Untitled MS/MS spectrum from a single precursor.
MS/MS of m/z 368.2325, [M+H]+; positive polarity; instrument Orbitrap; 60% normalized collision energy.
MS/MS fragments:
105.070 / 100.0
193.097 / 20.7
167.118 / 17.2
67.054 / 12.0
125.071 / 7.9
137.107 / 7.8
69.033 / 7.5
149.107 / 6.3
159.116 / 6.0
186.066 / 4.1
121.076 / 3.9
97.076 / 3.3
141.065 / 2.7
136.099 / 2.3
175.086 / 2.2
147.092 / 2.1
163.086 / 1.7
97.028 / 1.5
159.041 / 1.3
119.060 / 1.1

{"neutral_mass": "367.2260", "fragments": "193.097 C10H13N2O2+; 167.118 C9H15N2O+; 125.071 C6H9N2O+; 105.070 C8H9+; 67.054 C5H7+", "formula": "C22H29N3O2", "smiles": "CCn1ccnc1C1OCCC1C(=O)NC1(c2cccc(C)c2)CCCC1"}
